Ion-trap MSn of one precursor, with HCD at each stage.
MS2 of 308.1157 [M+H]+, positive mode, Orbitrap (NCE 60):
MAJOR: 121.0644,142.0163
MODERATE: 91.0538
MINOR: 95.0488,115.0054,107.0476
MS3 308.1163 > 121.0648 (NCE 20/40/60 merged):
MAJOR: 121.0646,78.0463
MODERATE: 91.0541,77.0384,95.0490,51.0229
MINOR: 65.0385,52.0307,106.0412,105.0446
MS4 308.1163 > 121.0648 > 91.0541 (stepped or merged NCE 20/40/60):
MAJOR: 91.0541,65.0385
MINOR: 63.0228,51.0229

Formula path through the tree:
C15H19ClN3O2+ -(C7H10ClN3O)-> C8H9O+ -(CH2O)-> C7H7+
1. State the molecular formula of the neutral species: C15H18ClN3O2
2. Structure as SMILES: COc1ccc(CC(C)(O)CNc2ncc(Cl)cn2)cc1
